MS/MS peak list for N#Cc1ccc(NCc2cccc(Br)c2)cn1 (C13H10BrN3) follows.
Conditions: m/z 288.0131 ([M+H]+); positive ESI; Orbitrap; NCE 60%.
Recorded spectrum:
ABUNDANT [over 30%] | 90.0461 [C7H6+] 168.9648 [C7H6Br+]
LESS ABUNDANT [5 to 30%] | 89.0383 [C7H5+] 92.0366 [C5H4N2+] 119.0476 [C6H5N3+]
LOW ABUNDANCE [up to 5%] | 134.9560
